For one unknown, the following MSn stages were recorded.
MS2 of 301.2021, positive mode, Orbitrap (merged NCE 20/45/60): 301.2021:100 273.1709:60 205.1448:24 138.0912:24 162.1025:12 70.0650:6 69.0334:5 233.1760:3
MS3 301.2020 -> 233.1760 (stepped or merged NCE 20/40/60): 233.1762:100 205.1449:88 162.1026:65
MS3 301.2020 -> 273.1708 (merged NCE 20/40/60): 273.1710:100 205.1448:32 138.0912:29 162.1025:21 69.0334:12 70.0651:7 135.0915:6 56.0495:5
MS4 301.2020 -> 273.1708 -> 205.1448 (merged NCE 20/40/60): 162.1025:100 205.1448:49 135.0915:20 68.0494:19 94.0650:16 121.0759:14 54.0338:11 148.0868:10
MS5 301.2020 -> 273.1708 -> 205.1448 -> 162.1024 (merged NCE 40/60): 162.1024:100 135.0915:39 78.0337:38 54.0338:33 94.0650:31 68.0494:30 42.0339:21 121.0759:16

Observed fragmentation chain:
C17H25N4O+ -(C4H4O)-> C13H21N4+
C17H25N4O+ -(C2H4)-> C15H21N4O+ -(C4H4O)-> C11H17N4+ -(C2H5N)-> C9H12N3+
1. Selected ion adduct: [M+H]+
2. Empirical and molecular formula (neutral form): C17H24N4O
3. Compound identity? 4-cyclobutyl-6-(4-cyclopropanecarbonylpiperazin-1-yl)-2-methylpyrimidine
4. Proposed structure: Cc1nc(C2CCC2)cc(N2CCN(C(=O)C3CC3)CC2)n1
